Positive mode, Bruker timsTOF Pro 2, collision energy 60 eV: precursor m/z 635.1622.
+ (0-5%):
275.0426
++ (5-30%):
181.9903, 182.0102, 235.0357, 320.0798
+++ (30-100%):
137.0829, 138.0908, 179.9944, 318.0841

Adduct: [2M+H]+
Formula: C14H15N5S2
Smiles: Cc1nnc2n1CCN(Cc1csc(-c3ccsc3)n1)C2
